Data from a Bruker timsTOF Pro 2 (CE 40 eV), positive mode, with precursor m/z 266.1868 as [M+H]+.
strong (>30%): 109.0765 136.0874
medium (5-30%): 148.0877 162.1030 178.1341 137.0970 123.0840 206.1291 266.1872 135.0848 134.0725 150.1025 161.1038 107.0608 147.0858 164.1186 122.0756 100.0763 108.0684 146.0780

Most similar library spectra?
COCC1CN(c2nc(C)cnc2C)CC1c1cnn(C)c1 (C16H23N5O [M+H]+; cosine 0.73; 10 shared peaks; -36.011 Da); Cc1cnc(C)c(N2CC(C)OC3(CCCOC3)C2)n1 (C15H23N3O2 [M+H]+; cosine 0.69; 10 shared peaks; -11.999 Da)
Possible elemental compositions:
C7H23N9S (-0.7 ppm), C14H23N3O2 (+1.9 ppm), C13H28ClNO2 (-5.0 ppm), C9H24ClN7 (+5.1 ppm); 7 CHNOPSFCl formulas within 10 ppm
Which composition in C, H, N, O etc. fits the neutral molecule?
C14H23N3O2
functional_groups:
methoxy, morpholine
Name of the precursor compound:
4-(3,6-dimethylpyrazin-2-yl)-6-(methoxymethyl)-2,2-dimethylmorpholine
Can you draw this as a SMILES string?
COCC1CN(c2nc(C)cnc2C)CC(C)(C)O1
